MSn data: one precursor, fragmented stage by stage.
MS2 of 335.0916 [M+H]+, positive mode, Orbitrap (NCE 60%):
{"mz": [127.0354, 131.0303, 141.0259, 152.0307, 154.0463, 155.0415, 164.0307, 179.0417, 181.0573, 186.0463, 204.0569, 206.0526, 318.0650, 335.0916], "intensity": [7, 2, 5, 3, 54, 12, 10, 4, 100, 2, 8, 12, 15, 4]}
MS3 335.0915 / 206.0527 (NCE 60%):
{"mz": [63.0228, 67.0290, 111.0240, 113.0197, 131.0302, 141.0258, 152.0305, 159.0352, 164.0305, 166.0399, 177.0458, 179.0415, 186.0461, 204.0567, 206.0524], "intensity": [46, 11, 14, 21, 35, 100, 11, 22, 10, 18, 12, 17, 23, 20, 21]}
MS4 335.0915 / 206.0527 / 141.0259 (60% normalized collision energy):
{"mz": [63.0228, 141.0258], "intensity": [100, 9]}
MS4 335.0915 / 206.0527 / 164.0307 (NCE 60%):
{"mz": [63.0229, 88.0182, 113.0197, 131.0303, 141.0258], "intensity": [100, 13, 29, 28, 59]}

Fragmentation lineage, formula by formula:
C16H11F4N4+, minus C6H5F2N gives C10H6F2N3+, minus CH2N2 gives C9H4F2N+
Question: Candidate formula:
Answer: C16H10F4N4
Question: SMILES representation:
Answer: Fc1cc(F)cc(Nc2ccnc(Nc3cc(F)cc(F)c3)n2)c1
Question: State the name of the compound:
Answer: N-[2-(3,5-difluoroanilino)-4-pyrimidinyl]-N-(3,5-difluorophenyl)amine
